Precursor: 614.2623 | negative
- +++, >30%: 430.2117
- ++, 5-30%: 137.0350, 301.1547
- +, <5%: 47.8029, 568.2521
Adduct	[M+HCOO]-
Formula	C32H35N5O5
Precursor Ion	C33H36N5O7-
Fragments	430.2117 C26H28N3O3-, 301.1547 C17H21N2O3-, 137.0350 C6H5N2O2-
Groups	amide, methoxy, nitro, urea, benzene ring, indole
Name	ML-18
Smiles	c1cc(OC)ccc1C1(CNC(=O)C(Cc2c[nH]c3ccccc23)NC(=O)Nc2ccc([N+](=O)[O-])cc2)CCCCC1
Instrument	Orbitrap ID-X
Collision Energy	NCE 20%
